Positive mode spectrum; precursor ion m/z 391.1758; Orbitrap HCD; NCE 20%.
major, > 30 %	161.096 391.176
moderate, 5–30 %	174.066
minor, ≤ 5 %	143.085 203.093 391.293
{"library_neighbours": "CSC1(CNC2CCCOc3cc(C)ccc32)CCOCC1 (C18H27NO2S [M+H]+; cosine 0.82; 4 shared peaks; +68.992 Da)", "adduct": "[M+H]+", "neutral_mass": "390.1692", "candidate_formulas": "C12H20F2N10O3 (-0.7 ppm), C22H22N4O3 (-1.7 ppm), C16H28Cl2N6O (-4.2 ppm), C13H29F2N4O3PS (+4.9 ppm); 56 CHNOPSFCl formulas within 5 ppm", "formula": "C22H22N4O3", "fragments": "203.093 C10H11N4O+, 174.066 C9H8N3O+, 161.096 C11H13O+", "smiles": "O=C(N1CC(c2nc(-c3ccncc3)no2)C1)C1(c2ccccc2)CCOCC1"}
